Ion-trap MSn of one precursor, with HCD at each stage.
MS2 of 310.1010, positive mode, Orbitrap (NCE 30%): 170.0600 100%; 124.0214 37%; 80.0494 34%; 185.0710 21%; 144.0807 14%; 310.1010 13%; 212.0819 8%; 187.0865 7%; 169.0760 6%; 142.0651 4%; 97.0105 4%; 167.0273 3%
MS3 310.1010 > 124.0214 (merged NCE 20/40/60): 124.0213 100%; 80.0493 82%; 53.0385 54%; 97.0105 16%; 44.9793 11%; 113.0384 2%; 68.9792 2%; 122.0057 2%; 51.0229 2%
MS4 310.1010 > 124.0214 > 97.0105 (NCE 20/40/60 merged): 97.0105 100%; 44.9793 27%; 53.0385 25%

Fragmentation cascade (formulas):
C17H16N3OS+ -(C11H10N2O)-> C6H6NS+ -(CHN)-> C5H5S+
{"adduct": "[M+H]+", "formula": "C17H15N3OS", "smiles": "c1cc(C)c(C=NNC(=O)c2ccc(-n3cccc3)cc2)s1"}
